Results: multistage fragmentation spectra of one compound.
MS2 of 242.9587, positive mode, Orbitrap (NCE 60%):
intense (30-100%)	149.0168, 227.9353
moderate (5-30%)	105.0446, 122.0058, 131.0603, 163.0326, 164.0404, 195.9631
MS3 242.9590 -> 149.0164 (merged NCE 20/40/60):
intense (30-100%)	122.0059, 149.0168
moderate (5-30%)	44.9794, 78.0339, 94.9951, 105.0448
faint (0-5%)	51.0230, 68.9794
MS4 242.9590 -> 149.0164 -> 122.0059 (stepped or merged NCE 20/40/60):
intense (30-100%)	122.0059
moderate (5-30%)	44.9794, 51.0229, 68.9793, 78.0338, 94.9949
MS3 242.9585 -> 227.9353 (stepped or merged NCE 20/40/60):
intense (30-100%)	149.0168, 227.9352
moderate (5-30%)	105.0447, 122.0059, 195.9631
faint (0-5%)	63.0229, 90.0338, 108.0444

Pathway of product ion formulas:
C8H8BrN2S+ -(CH3Br)-> C7H5N2S+ -(CHN)-> C6H4NS+
C8H8BrN2S+ -(CH3)-> C7H5BrN2S+
Note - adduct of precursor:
[M+H]+
Suggest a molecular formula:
C8H7BrN2S
Enter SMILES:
CSc1nc2ccc(Br)cc2[nH]1
